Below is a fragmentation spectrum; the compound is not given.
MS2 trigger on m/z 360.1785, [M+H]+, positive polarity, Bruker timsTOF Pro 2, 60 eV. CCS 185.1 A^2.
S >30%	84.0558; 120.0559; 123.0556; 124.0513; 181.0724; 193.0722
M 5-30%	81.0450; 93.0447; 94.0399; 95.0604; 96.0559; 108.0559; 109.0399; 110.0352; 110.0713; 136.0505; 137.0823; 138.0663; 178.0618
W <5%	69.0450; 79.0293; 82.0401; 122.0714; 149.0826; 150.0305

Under [M+H]+, neutral M equals 360.1785 - 1.0073 = 359.1712 Da.
56 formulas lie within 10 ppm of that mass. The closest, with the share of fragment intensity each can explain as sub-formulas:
C13H30NO8P +0.9 ppm, 100%
C13H22FN7O4 -1.4 ppm, 100%
C16H21N7O3 +1.8 ppm, 100%
Coverage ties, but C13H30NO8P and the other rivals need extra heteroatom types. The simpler C16H21N7O3 is right (+1.8 ppm; RDBE 10).
Observed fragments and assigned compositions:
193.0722 C8H9N4O2+, loss of C8H13N3O
181.0724 C7H9N4O2+, loss of C9H13N3O
137.0823 C6H9N4+, loss of C10H13N3O3
124.0513 C5H6N3O+, loss of C11H16N4O2
123.0556 C6H7N2O+, loss of C10H15N5O2
120.0559 C6H6N3+, loss of C10H16N4O3
84.0558 C3H6N3+, loss of C13H16N4O3
The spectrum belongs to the C16H21N7O3 compound CC(C)n1nccc1NC(=O)CCn1cnc2c1c(=O)n(C)c(=O)n2C.
